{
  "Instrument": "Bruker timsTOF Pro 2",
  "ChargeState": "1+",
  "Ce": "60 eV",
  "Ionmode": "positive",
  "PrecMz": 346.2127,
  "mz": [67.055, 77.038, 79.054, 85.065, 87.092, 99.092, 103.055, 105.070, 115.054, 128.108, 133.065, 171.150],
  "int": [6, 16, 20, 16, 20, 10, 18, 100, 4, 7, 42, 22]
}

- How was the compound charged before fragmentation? [M+H]+
- Monoisotopic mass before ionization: 345.2052
- Annotate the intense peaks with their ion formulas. 171.150 C9H19N2O+, 133.065 C9H9O+, 105.070 C8H9+, 103.055 C8H7+, 87.092 C4H11N2+, 85.065 C5H9O+, 79.054 C6H7+, 77.038 C6H5+
- What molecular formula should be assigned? C19H27N3O3
- Output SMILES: O=C(NC1CCOc2ccccc21)N1CCN(CC2CCCO2)CC1
